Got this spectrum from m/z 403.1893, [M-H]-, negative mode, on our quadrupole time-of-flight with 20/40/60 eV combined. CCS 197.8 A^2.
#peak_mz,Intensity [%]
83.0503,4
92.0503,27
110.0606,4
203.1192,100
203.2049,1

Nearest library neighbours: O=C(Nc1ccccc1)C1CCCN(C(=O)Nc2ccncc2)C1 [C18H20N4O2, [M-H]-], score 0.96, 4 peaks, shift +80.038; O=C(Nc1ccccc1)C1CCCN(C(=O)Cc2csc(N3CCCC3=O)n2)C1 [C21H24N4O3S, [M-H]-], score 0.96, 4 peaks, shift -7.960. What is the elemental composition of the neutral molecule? C22H24N6O2. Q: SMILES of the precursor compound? C(=O)(NCc1ccnc(-n2cccn2)c1)N1CCCC(C(=O)Nc2ccccc2)C1. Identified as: N3-phenyl-N1-{[2-(1H-pyrazol-1-yl)pyridin-4-yl]methyl}piperidine-1,3-dicarboxamide.
